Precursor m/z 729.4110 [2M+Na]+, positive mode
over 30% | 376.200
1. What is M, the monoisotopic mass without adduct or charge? 353.2103
2. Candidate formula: C21H27N3O2
3. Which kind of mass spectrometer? Bruker timsTOF Pro 2
4. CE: 60 eV
5. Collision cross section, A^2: 281.7
